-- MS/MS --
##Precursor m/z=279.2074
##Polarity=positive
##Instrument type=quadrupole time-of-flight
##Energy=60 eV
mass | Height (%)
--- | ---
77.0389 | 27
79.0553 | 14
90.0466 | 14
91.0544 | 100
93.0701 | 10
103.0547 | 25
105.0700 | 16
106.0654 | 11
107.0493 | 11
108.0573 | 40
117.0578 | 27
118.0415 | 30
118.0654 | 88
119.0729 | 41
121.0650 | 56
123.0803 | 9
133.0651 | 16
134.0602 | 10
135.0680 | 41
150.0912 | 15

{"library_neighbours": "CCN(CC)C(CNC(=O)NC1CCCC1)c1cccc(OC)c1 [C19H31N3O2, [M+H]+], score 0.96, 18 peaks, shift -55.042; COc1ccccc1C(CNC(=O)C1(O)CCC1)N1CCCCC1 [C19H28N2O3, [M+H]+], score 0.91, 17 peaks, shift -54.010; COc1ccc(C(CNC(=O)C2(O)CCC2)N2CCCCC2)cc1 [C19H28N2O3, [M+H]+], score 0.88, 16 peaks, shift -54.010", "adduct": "[M+H]+", "formula": "C16H26N2O2", "class": "Benzenoids / Phenol ethers", "groups": "amide; methoxy; tertiary amine; benzene ring", "smiles": "CCCCC(=O)NCC(c1ccccc1OC)N(C)C", "name": "N-[2-(dimethylamino)-2-(2-methoxyphenyl)ethyl]pentanamide"}
